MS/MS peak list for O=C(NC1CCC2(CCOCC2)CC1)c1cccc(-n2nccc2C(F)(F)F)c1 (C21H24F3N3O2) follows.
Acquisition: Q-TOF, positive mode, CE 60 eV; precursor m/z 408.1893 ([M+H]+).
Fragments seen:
77.0397 11
79.0553 10
81.0711 9 C6H9+
91.0552 12
93.0709 10
107.0862 6
109.1019 12 C8H13+
116.0501 9
141.0458 21
153.0421 4
166.0464 5
168.0564 52
173.0519 29
191.0423 21
193.0578 35
196.0517 100
211.0483 21 C10H6F3N2+
213.0645 24 C10H8F3N2+
219.0380 13
239.0436 14 C11H6F3N2O+
CCS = 201.7
